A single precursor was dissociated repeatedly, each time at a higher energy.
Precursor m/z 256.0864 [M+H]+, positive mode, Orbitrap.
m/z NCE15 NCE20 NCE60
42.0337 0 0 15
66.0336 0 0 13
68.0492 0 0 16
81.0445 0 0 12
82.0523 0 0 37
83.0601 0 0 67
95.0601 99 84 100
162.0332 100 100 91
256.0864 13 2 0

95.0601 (C5H7N2+) becomes the base peak at high energy, while 162.0332 (C4H8N3O2S+) holds that role at low energy.
1. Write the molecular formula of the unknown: C9H13N5O2S
2. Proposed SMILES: S(=O)(=O)(NCc1cn[nH]c1C)c1cn(C)cn1
